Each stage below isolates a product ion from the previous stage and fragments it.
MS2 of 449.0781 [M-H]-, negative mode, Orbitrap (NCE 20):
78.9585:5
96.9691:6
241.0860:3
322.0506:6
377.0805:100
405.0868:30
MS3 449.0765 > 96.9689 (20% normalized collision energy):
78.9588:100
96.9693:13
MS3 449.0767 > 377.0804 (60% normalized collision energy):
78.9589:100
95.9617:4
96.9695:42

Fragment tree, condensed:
C17H15FN6O6P- -(C17H13FN6O2)-> H2O4P-
Formula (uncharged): C17H16FN6O6P. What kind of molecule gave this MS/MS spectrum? Pyridines and derivatives / Phenylpyridines. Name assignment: Tedizolid phosphate. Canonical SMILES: Cn1nnc(-c2ccc(-c3ccc(N4CC(COP(=O)(O)O)OC4=O)cc3F)cn2)n1.
